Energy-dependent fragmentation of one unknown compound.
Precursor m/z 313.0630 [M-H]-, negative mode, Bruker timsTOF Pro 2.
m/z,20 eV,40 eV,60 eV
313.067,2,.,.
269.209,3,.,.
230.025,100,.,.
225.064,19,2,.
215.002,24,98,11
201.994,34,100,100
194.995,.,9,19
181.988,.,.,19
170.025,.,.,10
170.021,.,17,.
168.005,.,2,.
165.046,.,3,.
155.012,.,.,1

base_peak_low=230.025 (C10H7F3NS-); base_peak_high=201.994 (C8H3F3NS-)
Question: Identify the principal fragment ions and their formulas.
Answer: 230.025 C10H7F3NS-, 215.002 C9H4F3NS-, 201.994 C8H3F3NS-, 194.995 C9H3F2NS-, 181.988 C8H2F2NS-, 170.021 C8H3F3N-
Question: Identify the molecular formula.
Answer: C14H13F3N2OS
Question: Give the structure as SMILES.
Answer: CC(Sc1ccc(C#N)c(C(F)(F)F)c1)C(=O)NC1CC1
Question: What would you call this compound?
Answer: 2-{[4-cyano-3-(trifluoromethyl)phenyl]sulfanyl}-N-cyclopropylpropanamide
